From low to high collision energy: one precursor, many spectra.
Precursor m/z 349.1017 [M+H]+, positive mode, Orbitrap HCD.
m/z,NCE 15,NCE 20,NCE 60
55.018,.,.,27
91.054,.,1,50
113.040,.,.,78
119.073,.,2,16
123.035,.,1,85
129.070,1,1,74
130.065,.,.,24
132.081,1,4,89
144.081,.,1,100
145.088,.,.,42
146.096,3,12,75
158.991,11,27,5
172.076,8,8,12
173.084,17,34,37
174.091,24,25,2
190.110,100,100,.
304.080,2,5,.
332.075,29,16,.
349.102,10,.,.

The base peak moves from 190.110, C11H14N2O+, at the lowest energy to 144.081, C10H10N+, at the highest.
FRAGMENTS	332.075 C17H15FNO3S+, 190.110 C11H14N2O+, 174.091 C11H12NO+, 173.084 C11H11NO+, 172.076 C11H10NO+, 158.991 C6H4FO2S+, 146.096 C10H12N+, 145.088 C10H11N+
FORMULA	C17H17FN2O3S
SMILES	O=C1CCC(NS(=O)(=O)c2ccc(F)cc2)C(c2ccccc2)N1
